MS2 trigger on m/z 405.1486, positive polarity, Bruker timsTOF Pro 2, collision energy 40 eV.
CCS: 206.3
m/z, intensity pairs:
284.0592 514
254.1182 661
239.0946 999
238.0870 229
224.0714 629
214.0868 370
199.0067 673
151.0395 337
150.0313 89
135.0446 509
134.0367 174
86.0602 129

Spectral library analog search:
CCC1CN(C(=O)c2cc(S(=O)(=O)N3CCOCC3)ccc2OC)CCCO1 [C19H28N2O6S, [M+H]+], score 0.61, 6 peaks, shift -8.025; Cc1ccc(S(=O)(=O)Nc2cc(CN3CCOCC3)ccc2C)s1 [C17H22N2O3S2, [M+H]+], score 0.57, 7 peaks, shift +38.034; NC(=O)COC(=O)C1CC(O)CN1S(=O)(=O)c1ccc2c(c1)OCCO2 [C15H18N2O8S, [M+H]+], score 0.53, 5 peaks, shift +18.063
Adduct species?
[M+H]+
Computed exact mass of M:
404.1406
Formula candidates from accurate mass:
C20H24N2O5S (+1.8 ppm), C12H20F4N6O5 (-4.5 ppm), C23H26F2S2 (-7.6 ppm), C13H16F4N10O (-7.8 ppm); 158 CHNOPSFCl formulas within 10 ppm
What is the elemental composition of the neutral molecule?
C20H24N2O5S
Interpreted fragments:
284.0592 C12H14NO5S+; 254.1182 C16H16NO2+; 238.0870 C15H12NO2+; 199.0067 C8H7O4S+; 135.0446 C8H7O2+; 134.0367 C8H6O2+; 86.0602 C4H8NO+
Structure, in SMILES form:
C1CN(S(=O)(=O)c2ccc(OC)c(C(=O)Nc3cc(C)cc(C)c3)c2)CCO1
